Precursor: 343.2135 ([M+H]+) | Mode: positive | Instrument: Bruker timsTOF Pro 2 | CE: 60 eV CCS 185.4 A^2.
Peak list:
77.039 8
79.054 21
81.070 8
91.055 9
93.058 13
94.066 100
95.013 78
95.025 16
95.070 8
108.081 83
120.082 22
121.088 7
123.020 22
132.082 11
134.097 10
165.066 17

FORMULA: C19H26N4O2
SMILES: C1(c2cccn2C)CCCCCN1C(=O)c1ccc(=O)n(CCC)n1
